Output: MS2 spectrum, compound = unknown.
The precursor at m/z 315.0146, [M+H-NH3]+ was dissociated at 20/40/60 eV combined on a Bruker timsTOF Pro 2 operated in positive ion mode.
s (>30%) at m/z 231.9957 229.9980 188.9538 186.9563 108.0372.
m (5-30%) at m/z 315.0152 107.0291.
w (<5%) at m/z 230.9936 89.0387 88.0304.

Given [M+H-NH3]+, one obtains M = 315.0146 + 16.0193 = 331.0339 Da.
Allowing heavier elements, C12H15BrFN3O2 fits at +2.1 ppm (RDBE 6).
So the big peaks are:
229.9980 C9H10BrFN+, loss of C3H3NO2
186.9563 C7H5BrF+, loss of C5H8N2O2
108.0372 C7H5F+, loss of C5H8BrN2O2
107.0291 C7H4F+, loss of C5H9BrN2O2
The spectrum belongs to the C12H15BrFN3O2 compound CN(CCC(=O)NC(N)=O)Cc1cc(Br)ccc1F.
